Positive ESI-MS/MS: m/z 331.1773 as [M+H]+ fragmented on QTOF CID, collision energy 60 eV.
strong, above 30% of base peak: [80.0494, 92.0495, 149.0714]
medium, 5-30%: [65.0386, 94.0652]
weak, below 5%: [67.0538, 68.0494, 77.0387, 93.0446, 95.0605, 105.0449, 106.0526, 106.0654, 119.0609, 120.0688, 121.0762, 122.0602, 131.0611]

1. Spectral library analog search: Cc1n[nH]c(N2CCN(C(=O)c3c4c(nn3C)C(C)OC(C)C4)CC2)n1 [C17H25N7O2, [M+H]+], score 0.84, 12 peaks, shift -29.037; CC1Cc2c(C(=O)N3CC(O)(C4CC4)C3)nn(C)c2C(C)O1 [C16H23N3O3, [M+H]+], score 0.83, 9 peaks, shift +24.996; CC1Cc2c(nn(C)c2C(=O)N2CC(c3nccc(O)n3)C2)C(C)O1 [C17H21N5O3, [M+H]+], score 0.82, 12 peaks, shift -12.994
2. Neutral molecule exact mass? 330.1692
3. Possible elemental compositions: C11H28Cl2N6O (-0.4 ppm), C9H24ClFN8O2 (+1.7 ppm), C17H22N4O3 (+2.5 ppm), C12H20F2N8O (-8.5 ppm), C10H27FN6OS2 (+8.6 ppm); 39 CHNOPSFCl formulas within 10 ppm
4. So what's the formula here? C17H22N4O3
5. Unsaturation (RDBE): 9
6. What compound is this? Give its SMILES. COc1cccnc1CNC(=O)c1c2c(nn1C)C(C)OC(C)C2
